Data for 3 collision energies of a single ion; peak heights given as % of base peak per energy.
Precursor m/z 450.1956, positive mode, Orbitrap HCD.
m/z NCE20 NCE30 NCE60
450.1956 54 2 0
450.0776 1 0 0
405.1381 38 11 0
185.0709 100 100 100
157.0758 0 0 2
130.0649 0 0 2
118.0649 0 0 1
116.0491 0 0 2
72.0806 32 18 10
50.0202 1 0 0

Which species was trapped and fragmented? [M+H]+. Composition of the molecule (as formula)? C24H27N5O2S. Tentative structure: O=C(c1cnn(-c2ccccc2)c1C)N(CCN(C)C)c1nc2c(OC)ccc(C)c2s1.
